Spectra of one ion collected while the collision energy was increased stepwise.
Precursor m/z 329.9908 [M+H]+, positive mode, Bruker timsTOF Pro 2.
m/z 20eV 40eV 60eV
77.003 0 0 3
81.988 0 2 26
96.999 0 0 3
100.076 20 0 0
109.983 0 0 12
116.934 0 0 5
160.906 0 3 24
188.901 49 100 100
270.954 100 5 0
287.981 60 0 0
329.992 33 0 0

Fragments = 287.981 C9H11BrN3OS+; 270.954 C9H8BrN2OS+; 160.906 C4H2BrS+; 100.076 C5H10NO+; 81.988 C4H2S+
Formula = C11H12BrN3O2S
Smiles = CC(=O)NC(C)(C)c1noc(-c2sccc2Br)n1
